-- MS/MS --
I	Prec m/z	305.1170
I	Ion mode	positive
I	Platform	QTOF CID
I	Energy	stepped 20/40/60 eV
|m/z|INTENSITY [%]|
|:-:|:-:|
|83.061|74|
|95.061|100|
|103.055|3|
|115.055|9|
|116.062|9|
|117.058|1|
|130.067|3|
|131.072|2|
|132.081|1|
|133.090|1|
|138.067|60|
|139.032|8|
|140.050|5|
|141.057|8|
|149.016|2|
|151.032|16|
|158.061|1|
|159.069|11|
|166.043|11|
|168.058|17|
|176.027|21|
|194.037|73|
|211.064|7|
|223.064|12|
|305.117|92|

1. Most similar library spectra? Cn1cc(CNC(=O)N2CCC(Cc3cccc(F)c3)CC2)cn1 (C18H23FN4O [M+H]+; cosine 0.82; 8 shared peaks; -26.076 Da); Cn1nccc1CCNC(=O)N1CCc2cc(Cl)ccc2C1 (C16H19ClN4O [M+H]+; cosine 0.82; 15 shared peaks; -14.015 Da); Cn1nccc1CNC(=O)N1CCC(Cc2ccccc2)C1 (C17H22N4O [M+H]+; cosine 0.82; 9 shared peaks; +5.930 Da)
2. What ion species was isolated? [M+H]+
3. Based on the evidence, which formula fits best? C15H17ClN4O
4. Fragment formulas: 223.064 C11H12ClN2O+, 194.037 C10H9ClNO+, 176.027 C10H7ClN+, 168.058 C9H11ClN+, 151.032 C9H8Cl+, 138.067 C6H8N3O+, 95.061 C5H7N2+, 83.061 C4H7N2+
5. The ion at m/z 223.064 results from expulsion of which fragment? C4H6N2
6. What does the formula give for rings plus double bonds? 9
7. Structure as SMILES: Cc1n[nH]cc1CNC(=O)N1CCc2cc(Cl)ccc2C1
